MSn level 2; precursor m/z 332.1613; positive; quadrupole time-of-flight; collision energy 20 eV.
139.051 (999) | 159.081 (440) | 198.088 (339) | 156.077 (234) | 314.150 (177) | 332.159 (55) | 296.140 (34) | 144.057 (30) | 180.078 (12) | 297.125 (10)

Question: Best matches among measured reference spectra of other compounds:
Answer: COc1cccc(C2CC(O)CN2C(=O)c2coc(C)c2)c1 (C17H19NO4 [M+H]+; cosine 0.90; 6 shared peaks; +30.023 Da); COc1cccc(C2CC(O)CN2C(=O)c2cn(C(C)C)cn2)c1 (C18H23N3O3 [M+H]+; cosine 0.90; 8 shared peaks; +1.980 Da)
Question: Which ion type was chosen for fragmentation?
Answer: [M+H]+
Question: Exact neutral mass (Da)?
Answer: 331.1532
Question: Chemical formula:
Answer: C17H21N3O4
Question: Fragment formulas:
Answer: 314.150 C17H20N3O3+; 296.140 C17H18N3O2+; 198.088 C8H12N3O3+; 159.081 C11H11O+; 156.077 C6H10N3O2+; 144.057 C8H6N3+; 139.051 C6H7N2O2+
Question: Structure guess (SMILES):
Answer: COc1cccc(C2CC(O)CN2C(=O)c2cc(OC)n(C)n2)c1
